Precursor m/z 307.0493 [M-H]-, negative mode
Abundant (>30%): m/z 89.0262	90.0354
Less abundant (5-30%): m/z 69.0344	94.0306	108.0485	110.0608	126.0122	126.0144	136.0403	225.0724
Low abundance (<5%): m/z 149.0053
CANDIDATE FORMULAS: C14H13ClN2O4 (+0.6 ppm), C10H14F2N4OS2 (-3.7 ppm), C6H18Cl2N6O2S (-7.5 ppm); 77 CHNOPSFCl formulas within 10 ppm
FORMULA: C14H13ClN2O4
SMILES: Cc1noc(C)c1CC(=O)Nc1cc(C(=O)O)ccc1Cl
INSTRUMENT: Bruker timsTOF Pro 2
COLLISION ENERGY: 60 eV
CCS: 168.2
